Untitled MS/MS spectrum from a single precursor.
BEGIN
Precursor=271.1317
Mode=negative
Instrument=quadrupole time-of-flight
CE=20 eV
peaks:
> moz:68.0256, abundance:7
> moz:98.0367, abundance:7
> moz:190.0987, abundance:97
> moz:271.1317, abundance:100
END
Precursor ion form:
[M-H]-
exact_mass_neutral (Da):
272.1386
Main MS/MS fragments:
190.0987 C10H12N3O-; 68.0256 C2H2N3-
Propose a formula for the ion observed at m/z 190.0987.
C10H12N3O-
Precursor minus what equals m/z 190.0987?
C3H3N3
Which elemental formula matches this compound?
C13H16N6O
Sum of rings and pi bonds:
9
Substructure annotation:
amide; aniline nitrogen; pyridine; pyrrolidine
Proposed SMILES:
O=C(NCc1c[nH]nn1)c1cccnc1N1CCCC1
